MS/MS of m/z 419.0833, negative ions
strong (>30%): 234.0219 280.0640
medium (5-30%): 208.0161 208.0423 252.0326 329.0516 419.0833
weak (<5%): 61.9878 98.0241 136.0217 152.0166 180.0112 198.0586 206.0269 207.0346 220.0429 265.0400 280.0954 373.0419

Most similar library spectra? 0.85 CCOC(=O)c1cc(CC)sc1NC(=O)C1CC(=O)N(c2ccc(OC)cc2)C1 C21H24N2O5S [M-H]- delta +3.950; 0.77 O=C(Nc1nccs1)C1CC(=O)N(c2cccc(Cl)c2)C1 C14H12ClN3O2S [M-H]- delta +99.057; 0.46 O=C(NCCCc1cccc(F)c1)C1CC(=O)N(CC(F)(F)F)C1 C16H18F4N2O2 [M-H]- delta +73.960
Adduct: [M-H]-
Theoretical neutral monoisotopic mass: 420.0911
Formula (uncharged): C20H21ClN2O4S
Product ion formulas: 280.0640 C13H14NO4S-; 234.0219 C11H8NO3S-; 208.0161 C10H7ClNO2-
Compound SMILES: CCOC(=O)c1c(NC(=O)C2CC(=O)N(c3ccc(Cl)cc3)C2)sc(C)c1C
Which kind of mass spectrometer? Orbitrap ID-X
Collision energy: 30% (normalized)
